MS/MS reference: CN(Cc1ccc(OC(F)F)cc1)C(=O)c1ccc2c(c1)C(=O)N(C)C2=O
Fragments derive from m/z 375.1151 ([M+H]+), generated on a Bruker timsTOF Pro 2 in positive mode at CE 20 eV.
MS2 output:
tall [> 30 %] | 157.0467 [C8H7F2O+]
medium [5–30 %] | 188.0353 / 375.1145 [C19H17F2N2O4+]
short [≤ 5 %] | 107.0495 [C7H7O+] / 231.0765 [C12H11N2O3+]
